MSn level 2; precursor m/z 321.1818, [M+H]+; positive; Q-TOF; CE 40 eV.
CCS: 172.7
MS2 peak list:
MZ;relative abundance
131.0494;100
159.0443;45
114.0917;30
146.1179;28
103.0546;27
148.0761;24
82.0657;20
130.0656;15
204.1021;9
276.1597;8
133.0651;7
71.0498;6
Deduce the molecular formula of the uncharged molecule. C17H24N2O4
Report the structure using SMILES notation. COCC1CC(OC)CN1C(=O)CCc1ccccc1C(N)=O
What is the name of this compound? 2-{3-[(2S,4R)-4-methoxy-2-(methoxymethyl)pyrrolidin-1-yl]-3-oxopropyl}benzamide
